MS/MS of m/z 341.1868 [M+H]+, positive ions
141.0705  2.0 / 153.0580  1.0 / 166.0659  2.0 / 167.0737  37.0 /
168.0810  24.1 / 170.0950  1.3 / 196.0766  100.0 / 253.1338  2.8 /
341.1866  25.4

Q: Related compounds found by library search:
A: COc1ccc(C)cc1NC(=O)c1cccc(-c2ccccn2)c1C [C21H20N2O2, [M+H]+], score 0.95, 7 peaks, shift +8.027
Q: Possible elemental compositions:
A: C20H24N2O3 (+2.4 ppm), C10H25FN8O2S (-2.9 ppm), C15H25ClN6O (+5.0 ppm); 41 CHNOPSFCl formulas within 10 ppm
Q: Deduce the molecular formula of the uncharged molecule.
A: C20H24N2O3
Q: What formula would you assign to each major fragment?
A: 196.0766 C13H10NO+, 168.0810 C12H10N+, 167.0737 C12H9N+
Q: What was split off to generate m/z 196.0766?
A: C7H15NO2
Q: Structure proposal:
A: Cc1c(C(=O)NC(C)COC2CCOC2)cccc1-c1ccccn1
Q: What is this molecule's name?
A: 2-methyl-N-[1-(oxolan-3-yloxy)propan-2-yl]-3-(pyridin-2-yl)benzamide
Q: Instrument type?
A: Bruker timsTOF Pro 2
Q: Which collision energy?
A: 20/40/60 eV combined
Q: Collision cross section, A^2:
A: 175.8
